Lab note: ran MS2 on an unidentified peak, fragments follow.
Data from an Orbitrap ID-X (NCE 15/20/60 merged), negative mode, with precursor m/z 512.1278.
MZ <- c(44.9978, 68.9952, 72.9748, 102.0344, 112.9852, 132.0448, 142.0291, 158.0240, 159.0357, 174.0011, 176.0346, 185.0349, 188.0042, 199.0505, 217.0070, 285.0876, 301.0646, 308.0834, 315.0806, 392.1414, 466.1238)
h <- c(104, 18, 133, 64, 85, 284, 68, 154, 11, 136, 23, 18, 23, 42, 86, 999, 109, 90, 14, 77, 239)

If [M+HCOO]- is correct, the neutral compound is 512.1278 - 44.9982 = 467.1296 Da.
Mass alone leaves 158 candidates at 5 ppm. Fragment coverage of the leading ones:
C15H21F4N9S2 -0.3 ppm, 91%
C17H19F2N9O3S -0.8 ppm, 91%
C22H21F4N3O2S +1.1 ppm, 91%
C24H22FN3O4S -4.1 ppm, 96%
Fragment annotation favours C24H22FN3O4S, with a -4.1 ppm error and RDBE of 15.
Sub-formulas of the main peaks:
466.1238 C24H21FN3O4S-, loss of formic acid from the adduct (CH2O2)
301.0646 C15H13N2O3S-, loss of C10H10FNO3
217.0070 C10H5N2O2S-, loss of C15H18FNO4
199.0505 C11H7N2O2-, loss of C14H16FNO4S
132.0448 C8H6NO-, loss of C17H17FN2O5S
102.0344 C7H4N-, loss of C18H19FN2O6S
72.9748 C2HOS-, loss of C23H22FN3O5
Annotated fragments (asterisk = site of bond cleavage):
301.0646 *Sc1nc2c(oc3ccccc32)c(=O)n1CC1CCCO1
217.0070 *Sc1nc2c(oc3ccccc32)c(=O)n1*
199.0505 *Cn1c(*)nc2c(oc3ccccc32)c1=O
132.0448 *C(=O)NCc1ccc(*)cc1
These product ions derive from O=C(CSc1nc2c(oc3ccccc32)c(=O)n1CC1CCCO1)NCc1ccc(F)cc1, molecular formula C24H22FN3O4S.
Note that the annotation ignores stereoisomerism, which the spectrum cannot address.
